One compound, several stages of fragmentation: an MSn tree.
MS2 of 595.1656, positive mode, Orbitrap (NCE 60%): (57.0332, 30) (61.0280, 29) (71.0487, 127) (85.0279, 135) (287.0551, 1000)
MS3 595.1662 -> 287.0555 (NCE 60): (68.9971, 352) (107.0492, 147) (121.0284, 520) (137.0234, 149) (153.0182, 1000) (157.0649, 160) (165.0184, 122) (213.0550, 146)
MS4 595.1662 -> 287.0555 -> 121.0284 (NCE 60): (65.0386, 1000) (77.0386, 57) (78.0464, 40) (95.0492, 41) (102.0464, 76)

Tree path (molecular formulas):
C27H31O15+ -(C12H20O9)-> C15H11O6+ -(C8H6O4)-> C7H5O2+
Q: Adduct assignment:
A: [M+H]+
Q: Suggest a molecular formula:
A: C27H30O15
Q: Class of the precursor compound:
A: Flavonoids / Flavonoid glycosides
Q: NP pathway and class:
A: Shikimates and Phenylpropanoids; Flavonoids; Flavonols
Q: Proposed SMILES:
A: O(CC1OC(Oc2c(-c3ccc(O)cc3)oc3cc(O)cc(O)c3c2=O)C(O)C(O)C1O)C1OC(C)C(O)C(O)C1O
Q: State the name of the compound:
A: Kaempferol 3-robinobioside
